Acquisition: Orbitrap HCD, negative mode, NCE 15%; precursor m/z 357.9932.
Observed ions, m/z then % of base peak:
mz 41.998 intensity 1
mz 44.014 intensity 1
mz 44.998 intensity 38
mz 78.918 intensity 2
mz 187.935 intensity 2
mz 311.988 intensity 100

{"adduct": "[M+HCOO]-", "neutral_mass": "312.9950", "precursor_ion": "C13H13BrNO6-", "fragments": "311.988 C12H11BrNO4-", "neutral_losses": "CH2O2 (formic acid from the adduct) to 311.988", "diagnostic_ions": "78.918 = bromide", "formula": "C12H12BrNO4", "rdbe": "7", "groups": "amide; alcohol; furan; aryl bromide", "smiles": "O=C(NCCC(O)c1ccco1)c1ccc(Br)o1"}
